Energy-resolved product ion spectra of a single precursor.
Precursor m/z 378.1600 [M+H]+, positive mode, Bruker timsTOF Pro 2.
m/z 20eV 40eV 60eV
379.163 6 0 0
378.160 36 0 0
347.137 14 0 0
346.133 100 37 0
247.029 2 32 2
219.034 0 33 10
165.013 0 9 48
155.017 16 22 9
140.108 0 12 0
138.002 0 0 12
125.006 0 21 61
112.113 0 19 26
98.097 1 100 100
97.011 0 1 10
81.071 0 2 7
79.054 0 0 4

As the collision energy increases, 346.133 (C16H20N5O2S+) gives way to 98.097 (C6H12N+) as the dominant ion.
Fragments	346.133 C16H20N5O2S+, 247.029 C10H7N4O2S+, 219.034 C9H7N4OS+, 155.017 C7H7O2S+, 140.108 C8H14NO+, 138.002 C6H4NOS+, 125.006 C6H5OS+, 112.113 C7H14N+
Formula	C17H23N5O3S
Smiles	COCc1ccsc1C(=O)Nc1ncn(CC(=O)N2CCCCCC2)n1
